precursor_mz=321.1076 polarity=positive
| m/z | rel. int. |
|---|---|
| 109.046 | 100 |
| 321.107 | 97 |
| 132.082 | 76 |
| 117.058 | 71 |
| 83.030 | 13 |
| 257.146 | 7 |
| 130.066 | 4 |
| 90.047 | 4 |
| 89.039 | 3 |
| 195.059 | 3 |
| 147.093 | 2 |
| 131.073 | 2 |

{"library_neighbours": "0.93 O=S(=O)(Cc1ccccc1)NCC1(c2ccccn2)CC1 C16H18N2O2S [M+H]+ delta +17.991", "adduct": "[M+H]+", "candidate_formulas": "C7H19F2N6O2PS (+2.3 ppm), C16H17FN2O2S (+2.6 ppm), C14H19F2O4P (+4.4 ppm); 69 CHNOPSFCl formulas within 10 ppm", "formula": "C16H17FN2O2S", "precursor_ion": "C16H18FN2O2S+", "smiles": "O=S(=O)(Cc1cccc(F)c1)NCC1(c2ccccn2)CC1", "instrument": "Bruker timsTOF Pro 2", "collision_energy": "stepped 20/40/60 eV", "ccs": "169.6"}
